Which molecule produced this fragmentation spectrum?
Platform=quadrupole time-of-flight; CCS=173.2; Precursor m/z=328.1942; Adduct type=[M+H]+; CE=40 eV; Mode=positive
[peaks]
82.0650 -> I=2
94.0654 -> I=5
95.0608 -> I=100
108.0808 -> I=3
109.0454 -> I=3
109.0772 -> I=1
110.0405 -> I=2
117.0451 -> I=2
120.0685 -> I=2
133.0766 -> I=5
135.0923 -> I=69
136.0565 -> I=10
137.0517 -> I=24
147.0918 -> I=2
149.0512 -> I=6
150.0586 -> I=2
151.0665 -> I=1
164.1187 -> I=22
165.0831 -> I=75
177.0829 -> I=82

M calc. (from [M+H]+): 328.1942 - 1.0073 = 327.1869 Da
Only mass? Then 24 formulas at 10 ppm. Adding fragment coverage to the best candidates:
C15H23F2N5O -0.4 ppm, 100%
C18H22FN5 +3.1 ppm, 100%
C15H26FN5S -7.2 ppm, 100%
Rather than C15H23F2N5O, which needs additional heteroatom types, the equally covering C18H22FN5 is selected (+3.1 ppm, RDBE 10).
Breaking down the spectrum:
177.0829 C10H10FN2+, loss of C8H13N3
165.0831 C9H10FN2+, loss of C9H13N3
164.1187 C9H14N3+, loss of C9H9FN2
149.0512 C8H6FN2+, loss of C10H17N3
137.0517 C7H6FN2+, loss of C11H17N3
135.0923 C8H11N2+, loss of C10H12FN3
133.0766 C8H9N2+, loss of C10H14FN3
95.0608 C5H7N2+, loss of C13H16FN3
94.0654 C6H8N+, loss of C12H15FN4
Confirmed: CCn1c(CN2CCCC2c2cnn(C)c2)nc2c(F)cccc21 (C18H22FN5).
